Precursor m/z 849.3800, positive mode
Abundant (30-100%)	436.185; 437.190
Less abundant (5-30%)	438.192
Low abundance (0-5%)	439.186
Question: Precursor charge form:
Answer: [2M+Na]+
Question: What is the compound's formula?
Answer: C22H27N3O5
Question: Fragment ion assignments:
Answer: 436.185 C22H27N3NaO5+
Question: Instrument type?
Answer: Bruker timsTOF Pro 2
Question: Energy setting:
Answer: 20 eV
Question: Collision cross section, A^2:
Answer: 275.4
